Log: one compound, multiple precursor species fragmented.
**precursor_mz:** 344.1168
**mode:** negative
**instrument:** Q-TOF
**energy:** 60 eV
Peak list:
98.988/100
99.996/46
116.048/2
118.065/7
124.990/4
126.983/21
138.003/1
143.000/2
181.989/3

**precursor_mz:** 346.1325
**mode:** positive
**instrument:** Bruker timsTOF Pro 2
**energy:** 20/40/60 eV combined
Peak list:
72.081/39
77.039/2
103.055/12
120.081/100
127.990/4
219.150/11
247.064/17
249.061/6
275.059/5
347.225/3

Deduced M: 345.1241 from 344.1168 as [M-H]-, 345.1252 from 346.1325 as [M+H]+.
{"formula": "C18H20ClN3O2", "fragments": "from the [M-H]- precursor, 126.983 C5H2ClNO-, 124.990 C5H2ClN2-, 118.065 C8H8N-, 99.996 C4H3ClN-, 98.988 C4H2ClN-", "smiles": "c1ccccc1CC(NC(=O)c1cc(Cl)c[nH]1)C(=O)N1CCCC1"}
